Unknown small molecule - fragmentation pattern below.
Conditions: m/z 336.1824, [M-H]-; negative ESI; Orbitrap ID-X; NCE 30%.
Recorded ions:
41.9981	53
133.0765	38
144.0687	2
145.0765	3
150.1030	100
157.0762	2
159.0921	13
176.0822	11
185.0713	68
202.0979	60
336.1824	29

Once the [M-H]- adduct is accounted for, M = 336.1824 + 1.0073 = 337.1897 Da.
Entry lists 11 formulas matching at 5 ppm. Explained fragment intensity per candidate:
C11H27N7O3S +0.2 ppm, 44%
C19H23N5O -1.7 ppm, 100%
C11H25ClFN9 -2.6 ppm, 66%
With C19H23N5O, the peak at m/z 41.9981 becomes CNO-; with C11H25ClFN9 it stays unassigned.
Fragment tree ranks C19H23N5O first (-1.7 ppm, RDBE 11).
Sub-formulas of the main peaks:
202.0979 C11H12N3O-, loss of C8H10N2
185.0713 C11H9N2O-, loss of C8H13N3
176.0822 C9H10N3O-, loss of C10H12N2
159.0921 C10H11N2-, loss of C9H11N3O
150.1030 C8H12N3-, loss of C11H10N2O
133.0765 C8H9N2-, loss of C11H13N3O
41.9981 CNO-, loss of C18H22N4; cyanate
Likely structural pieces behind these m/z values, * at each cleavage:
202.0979 *N(*)C(=O)Cn1c(CC)nc2ccccc21
185.0713 *C(=O)Cn1c(CC)nc2ccccc21
176.0822 *C(=O)N1CCCCC1c1ncc[nH]1
159.0921 *Cn1c(CC)nc2ccccc21
ID: c1cccc2nc(CC)n(CC(=O)N3CCCCC3c3ncc[nH]3)c12  FORMULA: C19H23N5O
